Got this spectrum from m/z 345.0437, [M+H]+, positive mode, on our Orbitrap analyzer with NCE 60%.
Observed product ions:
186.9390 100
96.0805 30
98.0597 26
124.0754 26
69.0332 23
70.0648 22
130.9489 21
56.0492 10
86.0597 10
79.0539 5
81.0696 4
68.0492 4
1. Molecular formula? C13H17BrN2O4
2. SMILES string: Brc1oc(C(=O)NCC(O)CN2CCCC2=O)cc1C
